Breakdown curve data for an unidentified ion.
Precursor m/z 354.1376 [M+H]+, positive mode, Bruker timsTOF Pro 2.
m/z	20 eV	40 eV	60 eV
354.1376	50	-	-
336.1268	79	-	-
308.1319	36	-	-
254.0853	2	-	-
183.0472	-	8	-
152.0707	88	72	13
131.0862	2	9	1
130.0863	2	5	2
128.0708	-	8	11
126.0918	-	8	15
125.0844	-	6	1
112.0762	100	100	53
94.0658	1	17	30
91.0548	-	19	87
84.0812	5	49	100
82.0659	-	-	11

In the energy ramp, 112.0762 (C6H10NO+) starts as the base peak and 84.0812 (C5H10N+) ends as it.
Write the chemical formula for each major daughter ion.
336.1268 C17H22NO4S+; 308.1319 C16H22NO3S+; 152.0707 C8H10NO2+; 128.0708 C6H10NO2+; 126.0918 C7H12NO+; 112.0762 C6H10NO+; 94.0658 C6H8N+; 91.0548 C7H7+
Which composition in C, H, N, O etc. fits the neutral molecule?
C17H23NO5S
SMILES:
O=C(O)C1CCCN(C(=O)CS(=O)(=O)CCCc2ccccc2)C1
Which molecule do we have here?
1-[2-(3-phenylpropanesulfonyl)acetyl]piperidine-3-carboxylic acid
